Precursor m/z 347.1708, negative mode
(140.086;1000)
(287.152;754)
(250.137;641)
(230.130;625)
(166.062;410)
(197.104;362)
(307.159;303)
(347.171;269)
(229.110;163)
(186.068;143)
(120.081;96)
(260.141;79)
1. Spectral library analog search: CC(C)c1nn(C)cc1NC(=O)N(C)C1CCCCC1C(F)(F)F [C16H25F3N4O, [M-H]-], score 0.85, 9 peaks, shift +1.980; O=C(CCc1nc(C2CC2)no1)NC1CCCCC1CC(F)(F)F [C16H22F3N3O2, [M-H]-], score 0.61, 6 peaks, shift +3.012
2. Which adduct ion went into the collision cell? [M-H]-
3. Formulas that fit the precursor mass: C15H23F3N4O2 (+2.2 ppm), C13H20N10O2 (+2.9 ppm), C10H21F5N8 (-8.2 ppm), C15H29N2O5P (-9.6 ppm); 44 CHNOPSFCl formulas within 10 ppm
4. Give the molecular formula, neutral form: C15H23F3N4O2
5. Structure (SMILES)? c1c(NC(=O)N(C)C2CCCCC2C(F)(F)F)cnn1CCOC
6. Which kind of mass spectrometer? Bruker timsTOF Pro 2
7. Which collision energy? 20 eV
8. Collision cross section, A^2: 185.1
